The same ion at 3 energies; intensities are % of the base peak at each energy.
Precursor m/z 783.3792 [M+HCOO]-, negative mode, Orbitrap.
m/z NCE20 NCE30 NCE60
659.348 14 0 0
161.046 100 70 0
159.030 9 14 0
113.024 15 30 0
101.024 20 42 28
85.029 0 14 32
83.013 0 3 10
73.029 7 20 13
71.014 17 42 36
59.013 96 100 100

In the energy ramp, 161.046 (C6H9O5-) starts as the base peak and 59.013 (C2H3O2-) ends as it.
FRAGMENTS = 161.046 C6H9O5-; 159.030 C6H7O5-; 113.024 C5H5O3-; 101.024 C4H5O3-; 85.029 C4H5O2-; 73.029 C3H5O2-; 71.014 C3H3O2-; 59.013 C2H3O2-
FORMULA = C38H58O14
SMILES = COC1CC(OC2CCC3(C)C(CCC4C3CCC3(C)C(C5=CC(=O)OC5)C(OC(C)=O)CC43O)C2)OC(C)C1OC1OC(CO)C(O)C(O)C1O
NAME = Urechitoxin
REPORTED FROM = Pentalinon luteum, Nerium oleander
